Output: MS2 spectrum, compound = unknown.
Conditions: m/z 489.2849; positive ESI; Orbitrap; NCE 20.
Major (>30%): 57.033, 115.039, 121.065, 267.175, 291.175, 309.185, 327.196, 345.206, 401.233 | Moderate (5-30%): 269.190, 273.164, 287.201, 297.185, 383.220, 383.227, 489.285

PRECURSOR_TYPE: [M+H]+. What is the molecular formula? C28H40O7. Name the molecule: Hydrocortisone buteprate. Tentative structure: CCCC(=O)OC1(C(=O)COC(=O)CC)CCC2C3CCC4=CC(=O)CCC4(C)C3C(O)CC21C.
